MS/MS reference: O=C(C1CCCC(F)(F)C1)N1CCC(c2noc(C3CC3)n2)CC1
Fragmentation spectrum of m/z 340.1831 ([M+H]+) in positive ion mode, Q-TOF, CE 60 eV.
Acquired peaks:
mz,intensity,formula
69.034,7,C4H5O+
77.038,56,C6H5+
79.054,74,C6H7+
80.050,6,C5H6N+
81.045,7,C4H5N2+
82.065,37,C5H8N+
84.038,2,
84.080,4,C5H10N+
92.049,12,C6H6N+
97.046,6,
98.072,8,
99.061,100,C6H8F+
100.078,2,C5H10NO+
109.076,36,C6H9N2+
126.103,86,C6H12N3+
127.081,2,C7H10FN+
127.087,11,
133.100,2,
194.123,6,
194.131,11,
CCS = 180.2
